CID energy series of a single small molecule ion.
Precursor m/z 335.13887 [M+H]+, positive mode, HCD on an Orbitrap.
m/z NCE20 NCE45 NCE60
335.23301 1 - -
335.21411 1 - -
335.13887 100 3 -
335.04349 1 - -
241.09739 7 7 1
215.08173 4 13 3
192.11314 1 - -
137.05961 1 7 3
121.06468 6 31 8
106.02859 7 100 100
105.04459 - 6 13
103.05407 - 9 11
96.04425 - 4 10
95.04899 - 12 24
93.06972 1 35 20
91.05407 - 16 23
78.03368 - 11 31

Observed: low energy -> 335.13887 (C20H19N2O3+) base peak; high energy -> 106.02859 (C6H4NO+) base peak.
FORMULA	C20H18N2O3
SMILES	N(C(=O)c1cccnc1)c1cccc(OCCOc2ccccc2)c1
NAME	N-[3-(2-phenoxyethoxy)phenyl]nicotinamide
